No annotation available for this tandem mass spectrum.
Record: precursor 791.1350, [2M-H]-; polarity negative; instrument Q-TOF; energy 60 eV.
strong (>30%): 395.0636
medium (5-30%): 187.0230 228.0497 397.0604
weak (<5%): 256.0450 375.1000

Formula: C16H12ClF3N6O
Groups: lactam; benzene ring; pyrimidine; trifluoromethyl; aryl chloride
Smiles: O=C1C(Nc2cc(C(F)(F)F)nc3ncnn23)CCN1c1ccc(Cl)cc1
